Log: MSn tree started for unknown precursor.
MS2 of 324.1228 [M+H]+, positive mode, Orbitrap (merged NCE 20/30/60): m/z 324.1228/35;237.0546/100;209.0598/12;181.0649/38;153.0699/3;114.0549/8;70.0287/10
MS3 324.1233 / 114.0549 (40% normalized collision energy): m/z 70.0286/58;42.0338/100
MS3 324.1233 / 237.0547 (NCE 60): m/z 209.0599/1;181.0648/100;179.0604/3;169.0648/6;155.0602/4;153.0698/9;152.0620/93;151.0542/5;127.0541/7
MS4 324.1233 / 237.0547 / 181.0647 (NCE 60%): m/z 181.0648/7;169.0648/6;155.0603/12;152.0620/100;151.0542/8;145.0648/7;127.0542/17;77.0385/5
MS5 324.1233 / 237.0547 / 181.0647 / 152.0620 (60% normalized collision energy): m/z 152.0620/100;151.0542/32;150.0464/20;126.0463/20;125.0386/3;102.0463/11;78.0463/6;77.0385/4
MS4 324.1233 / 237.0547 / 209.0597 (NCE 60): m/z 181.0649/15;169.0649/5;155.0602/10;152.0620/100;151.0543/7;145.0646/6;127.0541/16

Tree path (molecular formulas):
C19H18NO4+, minus C14H10O2 gives C5H8NO2+
C19H18NO4+, minus C4H9NO gives C15H9O3+, minus C2O2 gives C13H9O+, minus CHO gives C12H8+
C19H18NO4+, minus C4H9NO gives C15H9O3+, minus CO gives C14H9O2+
{"formula": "C19H17NO4", "smiles": "O=C(c1c(-c2ccccc2)oc2ccc(O)cc12)N1CCOCC1"}
